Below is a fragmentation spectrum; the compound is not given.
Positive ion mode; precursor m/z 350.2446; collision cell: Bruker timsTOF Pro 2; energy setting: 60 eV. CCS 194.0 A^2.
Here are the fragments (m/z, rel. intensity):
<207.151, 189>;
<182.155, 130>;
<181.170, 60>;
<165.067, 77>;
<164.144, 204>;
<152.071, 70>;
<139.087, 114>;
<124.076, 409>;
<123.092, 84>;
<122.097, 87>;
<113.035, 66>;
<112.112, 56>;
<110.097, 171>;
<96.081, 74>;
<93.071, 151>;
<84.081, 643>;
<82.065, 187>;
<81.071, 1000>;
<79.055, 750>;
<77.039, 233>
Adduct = [M+H]+
Formula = C19H31N3O3
Smiles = C1CN(C2CCCCC2O)CCC1NC(=O)c1cc(C(C)CC)no1
